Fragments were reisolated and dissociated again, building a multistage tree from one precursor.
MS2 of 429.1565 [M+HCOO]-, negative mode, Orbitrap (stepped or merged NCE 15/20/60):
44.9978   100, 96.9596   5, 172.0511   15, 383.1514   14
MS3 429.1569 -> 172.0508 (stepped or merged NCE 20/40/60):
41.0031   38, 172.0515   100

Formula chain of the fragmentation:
C24H21N4O4- -(C15H15NO3)-> C9H6N3O-
FORMULA	C23H20N4O2
SMILES	O=c1ccc(-c2ccncc2)nn1CCCNC(=O)c1ccc2ccccc2c1
